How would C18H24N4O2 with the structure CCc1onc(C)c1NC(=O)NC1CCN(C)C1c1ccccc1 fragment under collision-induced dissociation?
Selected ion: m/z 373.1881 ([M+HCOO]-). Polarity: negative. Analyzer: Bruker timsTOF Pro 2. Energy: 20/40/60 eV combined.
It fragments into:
{"peaks": {"84.0456": 7, "125.0720": 7, "127.0514": 11, "257.1170": 5, "286.1560": 89, "298.1442": 9, "327.1822": 100}}
